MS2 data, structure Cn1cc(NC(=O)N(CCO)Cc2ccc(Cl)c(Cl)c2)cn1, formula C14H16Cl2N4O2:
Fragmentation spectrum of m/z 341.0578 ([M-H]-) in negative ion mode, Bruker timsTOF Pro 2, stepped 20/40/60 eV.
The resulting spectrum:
200.0040 100
341.0576 98
218.0148 36
243.9891 10
107.0131 3
144.9625 2
CCS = 193.8
